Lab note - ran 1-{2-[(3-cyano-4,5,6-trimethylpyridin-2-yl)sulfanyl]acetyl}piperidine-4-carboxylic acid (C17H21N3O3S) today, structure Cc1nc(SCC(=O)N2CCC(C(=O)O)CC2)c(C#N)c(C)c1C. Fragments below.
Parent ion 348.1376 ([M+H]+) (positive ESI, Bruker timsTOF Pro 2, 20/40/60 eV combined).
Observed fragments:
m/z	I(rel)
137.0427	5
147.0922	6
149.0298	2
164.0534	18
189.0488	3
191.0644	60
219.0594	64
348.1389	100
CCS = 186.3
